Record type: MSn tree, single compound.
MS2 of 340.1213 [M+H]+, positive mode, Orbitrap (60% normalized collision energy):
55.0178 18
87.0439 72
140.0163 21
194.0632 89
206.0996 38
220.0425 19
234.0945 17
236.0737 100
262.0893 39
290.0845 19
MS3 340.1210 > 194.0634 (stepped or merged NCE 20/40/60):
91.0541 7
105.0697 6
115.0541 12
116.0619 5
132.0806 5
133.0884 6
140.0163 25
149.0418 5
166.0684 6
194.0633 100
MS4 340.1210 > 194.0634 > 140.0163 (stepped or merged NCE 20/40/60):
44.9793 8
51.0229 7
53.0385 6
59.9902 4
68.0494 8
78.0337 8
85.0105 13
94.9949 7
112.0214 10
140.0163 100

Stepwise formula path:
C16H22NO5S+ -(C6H10O4)-> C10H12NOS+ -(C4H6)-> C6H6NOS+
Question: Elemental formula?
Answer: C16H21NO5S
Question: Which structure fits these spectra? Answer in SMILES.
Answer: COC(=O)c1c(NC(=O)CCCC(=O)O)sc2c1CCCCC2
